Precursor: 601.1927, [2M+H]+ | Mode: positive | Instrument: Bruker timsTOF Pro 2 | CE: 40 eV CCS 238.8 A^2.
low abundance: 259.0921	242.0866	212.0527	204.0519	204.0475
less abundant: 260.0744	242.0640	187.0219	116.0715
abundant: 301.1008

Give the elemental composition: C16H16N2O2S
Present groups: amide; benzene ring; thiophene
Proposed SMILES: CC(=O)N1CC(NC(=O)c2cscc2-c2ccccc2)C1
